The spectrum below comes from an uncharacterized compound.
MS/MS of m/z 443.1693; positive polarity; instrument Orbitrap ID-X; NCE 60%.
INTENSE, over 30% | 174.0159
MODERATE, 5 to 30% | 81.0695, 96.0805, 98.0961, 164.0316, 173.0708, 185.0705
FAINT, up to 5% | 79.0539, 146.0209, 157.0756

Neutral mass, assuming [M+H]+: 443.1693 - 1.0073 = 442.1620 Da.
Got 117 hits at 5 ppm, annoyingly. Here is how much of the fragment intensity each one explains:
C19H27ClN4O6 +0.3 ppm, 100%
C18H27N4O7P +0.7 ppm, 100%
C23H21F3N4O2 +0.8 ppm, 100%
C18H19FN10O3 -1.2 ppm, 100%
C21H18N10O2 +1.4 ppm, 100%
Coverage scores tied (C23H21F3N4O2, C21H18N10O2); formula set to C23H21F3N4O2 (+0.8 ppm, RDBE 14).
Taking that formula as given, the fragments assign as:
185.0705 C11H9N2O+, loss of C12H13F3N2O
174.0159 C7H3F3NO+, loss of C16H19N3O
173.0708 C10H9N2O+, loss of C13H13F3N2O
146.0209 C6H3F3N+, loss of C17H19N3O2
98.0961 C6H12N+, loss of C17H10F3N3O2
96.0805 C6H10N+, loss of C17H12F3N3O2
81.0695 C6H9+, loss of C17H13F3N4O2
Substructure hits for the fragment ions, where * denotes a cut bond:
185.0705 *Cn1nc(-c2ccccc2)ccc1=O
174.0159 *C(=O)c1ccc(C(F)(F)F)nc1
173.0708 *n1nc(-c2ccccc2)ccc1=O
146.0209 *c1ccc(C(F)(F)F)nc1
Identified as O=C(c1ccc(C(F)(F)F)nc1)N1CCC(Cn2nc(-c3ccccc3)ccc2=O)CC1 (molecular formula C23H21F3N4O2).
